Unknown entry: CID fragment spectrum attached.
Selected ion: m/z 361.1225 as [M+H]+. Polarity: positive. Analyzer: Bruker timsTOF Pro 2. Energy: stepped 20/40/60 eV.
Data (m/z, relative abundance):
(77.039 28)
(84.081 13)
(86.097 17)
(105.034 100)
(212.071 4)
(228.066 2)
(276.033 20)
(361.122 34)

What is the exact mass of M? 360.1144. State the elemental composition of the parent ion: C18H21N2O4S+. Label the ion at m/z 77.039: C6H5+. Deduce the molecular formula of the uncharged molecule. C18H20N2O4S. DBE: 10. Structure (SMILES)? O=C(Nc1cc(S(=O)(=O)N2CCCCC2)ccc1O)c1ccccc1.
